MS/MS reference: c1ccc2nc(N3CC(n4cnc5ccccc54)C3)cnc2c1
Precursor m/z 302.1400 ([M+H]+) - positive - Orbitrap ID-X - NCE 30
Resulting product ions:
#mass/charge	rel_int %	annotation
131.060	6	C8H7N2+
145.076	4	C9H9N2+
147.055	16
157.076	6	C10H9N2+
184.087	100	C11H10N3+
302.140	7	C18H16N5+
